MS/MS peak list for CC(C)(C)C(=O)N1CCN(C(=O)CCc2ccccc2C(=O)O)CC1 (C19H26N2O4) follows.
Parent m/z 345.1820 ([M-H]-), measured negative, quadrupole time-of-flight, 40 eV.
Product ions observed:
Large [above 30% of base peak]: 100.0759	131.0498	169.1348
Medium [5-30%]: 103.0544	114.0913	126.0919	167.1192	174.0927
CCS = 190.2
